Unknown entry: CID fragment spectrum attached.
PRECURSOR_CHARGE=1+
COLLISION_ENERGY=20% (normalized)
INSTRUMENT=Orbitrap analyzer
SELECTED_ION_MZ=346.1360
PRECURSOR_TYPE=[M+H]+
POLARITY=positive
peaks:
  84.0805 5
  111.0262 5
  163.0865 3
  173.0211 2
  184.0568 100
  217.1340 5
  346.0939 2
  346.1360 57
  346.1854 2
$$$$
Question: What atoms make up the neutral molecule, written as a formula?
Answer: C18H17F2N3O2
Question: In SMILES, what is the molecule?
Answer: Cc1nn(CCNC(=O)c2c(F)cccc2F)c(C)c1-c1ccco1
